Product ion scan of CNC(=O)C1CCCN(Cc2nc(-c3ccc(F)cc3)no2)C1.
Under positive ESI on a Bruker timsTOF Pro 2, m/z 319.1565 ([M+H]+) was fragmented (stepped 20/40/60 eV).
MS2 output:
84.0812 7 C5H10N+
96.0816 3 C6H10N+
112.0766 27 C6H10NO+
124.0766 3
155.1189 100 C8H15N2O+
319.1570 11 C16H20FN4O2+
CCS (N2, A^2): 178.5
